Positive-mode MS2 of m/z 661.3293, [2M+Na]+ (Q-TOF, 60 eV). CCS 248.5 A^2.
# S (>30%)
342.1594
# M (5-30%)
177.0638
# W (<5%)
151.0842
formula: C17H22FN3O2
smiles: CC1CCNC(=O)C1NC(=O)NC1CC(c2cccc(F)c2)C1
